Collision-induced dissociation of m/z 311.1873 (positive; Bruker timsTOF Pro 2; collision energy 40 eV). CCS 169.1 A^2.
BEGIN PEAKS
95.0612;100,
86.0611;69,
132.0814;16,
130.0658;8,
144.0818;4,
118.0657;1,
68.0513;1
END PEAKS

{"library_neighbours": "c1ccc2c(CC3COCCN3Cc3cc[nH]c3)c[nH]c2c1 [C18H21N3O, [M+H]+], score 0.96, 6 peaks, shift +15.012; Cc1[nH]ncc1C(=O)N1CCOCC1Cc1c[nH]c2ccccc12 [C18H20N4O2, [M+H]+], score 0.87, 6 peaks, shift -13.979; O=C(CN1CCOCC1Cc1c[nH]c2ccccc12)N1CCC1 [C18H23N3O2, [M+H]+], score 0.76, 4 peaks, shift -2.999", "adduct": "[M+H]+", "formula": "C18H22N4O", "fragments": "144.0818 C10H10N+, 132.0814 C9H10N+, 130.0658 C9H8N+, 95.0612 C5H7N2+, 86.0611 C4H8NO+", "diagnostic_ions": "130.0658 = indolylmethyl (quinolinium)", "smiles": "Cc1n[nH]cc1CN1CCOCC1Cc1c[nH]c2ccccc12"}
